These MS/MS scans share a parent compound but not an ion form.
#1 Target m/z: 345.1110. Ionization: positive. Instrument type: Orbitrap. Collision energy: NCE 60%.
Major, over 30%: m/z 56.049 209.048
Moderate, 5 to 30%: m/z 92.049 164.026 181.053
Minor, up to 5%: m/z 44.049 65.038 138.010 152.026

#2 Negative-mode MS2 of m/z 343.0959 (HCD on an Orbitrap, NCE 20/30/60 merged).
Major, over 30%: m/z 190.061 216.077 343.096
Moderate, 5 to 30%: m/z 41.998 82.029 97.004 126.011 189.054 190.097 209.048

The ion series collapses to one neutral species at 344.1037 from 345.1110 as [M+H]+; 344.1032 from 343.0959 as [M-H]-.
Empirical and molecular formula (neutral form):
C17H17ClN4O2
Determine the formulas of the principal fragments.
from the [M-H]- precursor, 216.077 C11H10N3O2-, 190.061 C9H8N3O2-, 126.011 C6H5ClN-, 97.004 C3HN2O2-, 41.998 CNO-
Putative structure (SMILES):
O=C(CN1CCN(c2cccc(Cl)c2)C1=O)NCc1cccnc1
